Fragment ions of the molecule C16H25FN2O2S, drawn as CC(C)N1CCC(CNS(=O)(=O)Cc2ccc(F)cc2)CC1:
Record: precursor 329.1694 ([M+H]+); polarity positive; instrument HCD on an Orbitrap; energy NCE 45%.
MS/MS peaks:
# mass	norm. int.
96.080	4
98.096	10
109.044	100
138.127	5
140.143	15
141.138	11
150.054	2
329.169	6
